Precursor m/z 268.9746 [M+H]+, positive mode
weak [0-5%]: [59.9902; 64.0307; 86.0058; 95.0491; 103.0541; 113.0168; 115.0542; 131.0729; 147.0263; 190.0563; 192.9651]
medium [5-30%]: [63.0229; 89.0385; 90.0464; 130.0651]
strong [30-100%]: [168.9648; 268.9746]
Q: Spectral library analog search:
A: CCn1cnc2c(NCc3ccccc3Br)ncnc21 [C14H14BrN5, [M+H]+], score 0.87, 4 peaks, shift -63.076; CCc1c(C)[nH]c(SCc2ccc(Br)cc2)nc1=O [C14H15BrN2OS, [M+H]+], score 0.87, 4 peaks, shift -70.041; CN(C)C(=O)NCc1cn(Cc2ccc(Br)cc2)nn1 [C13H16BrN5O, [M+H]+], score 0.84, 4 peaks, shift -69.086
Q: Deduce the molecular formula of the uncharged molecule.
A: C10H9BrN2S
Q: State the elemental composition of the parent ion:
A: C10H10BrN2S+
Q: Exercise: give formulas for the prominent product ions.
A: 168.9648 C7H6Br+; 90.0464 C7H6+; 89.0385 C7H5+
Q: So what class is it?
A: Azoles / Thiazoles
Q: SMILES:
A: Nc1ncc(Cc2ccc(Br)cc2)s1
Q: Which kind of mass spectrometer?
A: Orbitrap ID-X, MSn scans merged into one pseudo-MS2
Q: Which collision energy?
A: NCE 20/40/60 merged
